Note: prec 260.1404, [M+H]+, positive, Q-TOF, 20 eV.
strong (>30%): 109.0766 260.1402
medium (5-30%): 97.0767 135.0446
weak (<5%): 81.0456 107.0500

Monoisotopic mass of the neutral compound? 259.1321. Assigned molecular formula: C14H17N3O2. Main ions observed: 135.0446 C8H7O2+; 109.0766 C6H9N2+; 97.0767 C5H9N2+. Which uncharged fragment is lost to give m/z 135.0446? C6H11N3. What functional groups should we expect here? amide, methoxy, benzene ring, imidazole. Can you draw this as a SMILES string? CCn1ccnc1CNC(=O)c1cccc(OC)c1. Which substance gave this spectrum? N-[(1-ethyl-1H-imidazol-2-yl)methyl]-3-methoxybenzamide.
